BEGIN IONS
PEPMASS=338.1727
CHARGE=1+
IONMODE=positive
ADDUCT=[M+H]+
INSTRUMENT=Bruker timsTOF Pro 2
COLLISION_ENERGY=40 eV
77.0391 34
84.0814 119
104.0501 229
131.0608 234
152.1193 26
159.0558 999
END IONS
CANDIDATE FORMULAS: C11H24ClF4N5 (-0.6 ppm), C17H19N7O (+0.9 ppm), C13H24F5NO3 (-6.6 ppm), C19H28ClNS (+6.9 ppm); 38 CHNOPSFCl formulas within 10 ppm
FORMULA: C17H19N7O
FRAGMENTS: 159.0558 C9H7N2O+; 131.0608 C8H7N2+; 104.0501 C7H6N+; 84.0814 C5H10N+; 77.0391 C6H5+
SMILES: Cc1cc(C(=O)N2CCCC(n3cccn3)C2)ccc1-n1cnnn1
